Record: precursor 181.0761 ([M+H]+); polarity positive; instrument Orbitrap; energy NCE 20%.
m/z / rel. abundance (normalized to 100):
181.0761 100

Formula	C12H8N2
